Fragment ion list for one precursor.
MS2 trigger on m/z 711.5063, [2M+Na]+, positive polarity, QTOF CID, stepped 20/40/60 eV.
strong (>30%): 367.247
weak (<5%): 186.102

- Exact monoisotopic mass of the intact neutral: 344.2576
- Formula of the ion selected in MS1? C40H64N8NaO2+
- Note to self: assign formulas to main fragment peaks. 367.247 C20H32N4NaO+
- Give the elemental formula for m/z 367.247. C20H32N4NaO+
- Which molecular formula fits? C20H32N4O
- What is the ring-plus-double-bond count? 7
- What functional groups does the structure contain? lactam; tertiary amine; pyridine; piperidine
- Structure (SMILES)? CC(C)N1CCC(N(C)CCC2CCN(c3ccncc3)CC2)C1=O
